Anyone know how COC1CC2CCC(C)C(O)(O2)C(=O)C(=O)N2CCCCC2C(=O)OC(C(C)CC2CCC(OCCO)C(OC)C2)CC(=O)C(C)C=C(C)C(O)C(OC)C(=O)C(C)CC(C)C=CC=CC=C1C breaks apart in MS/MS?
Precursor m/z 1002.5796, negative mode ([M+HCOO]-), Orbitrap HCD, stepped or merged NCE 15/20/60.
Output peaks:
major [> 30 %]:
167.058	365.232	261.185
moderate [5–30 %]:
168.066	69.034 [C4H5O-]	101.060 [C5H9O2-]	97.066 [C6H9O-]	121.065 [C8H9O-]	590.333
